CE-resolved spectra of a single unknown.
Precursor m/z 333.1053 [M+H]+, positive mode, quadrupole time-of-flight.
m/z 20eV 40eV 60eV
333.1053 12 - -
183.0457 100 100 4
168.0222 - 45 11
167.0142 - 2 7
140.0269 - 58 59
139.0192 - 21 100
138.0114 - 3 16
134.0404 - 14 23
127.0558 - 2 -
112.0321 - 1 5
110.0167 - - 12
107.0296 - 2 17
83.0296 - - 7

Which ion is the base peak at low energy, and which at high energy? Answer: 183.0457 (C9H8FO3+) and 139.0192 (C7H4FO2+), respectively.
Propose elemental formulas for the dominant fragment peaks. 183.0457 C9H8FO3+, 140.0269 C7H5FO2+, 139.0192 C7H4FO2+, 138.0114 C7H3FO2+, 134.0404 C8H5FN+, 110.0167 C6H3FO+, 107.0296 C7H4F+
What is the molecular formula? C17H14F2N2O3
Translate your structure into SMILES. Fc1ccc(OC)c(OC)c1C(=O)NCc1cc(C#N)ccc1F
